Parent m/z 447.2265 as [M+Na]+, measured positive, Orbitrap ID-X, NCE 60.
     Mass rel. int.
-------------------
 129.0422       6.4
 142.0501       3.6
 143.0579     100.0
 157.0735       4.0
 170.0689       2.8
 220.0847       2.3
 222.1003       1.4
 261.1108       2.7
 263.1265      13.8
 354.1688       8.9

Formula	C26H28N6
Groups	tertiary amine, pyridine
Name	TPEN
Smiles	c1ccc(CN(CCN(Cc2ccccn2)Cc2ccccn2)Cc2ccccn2)nc1
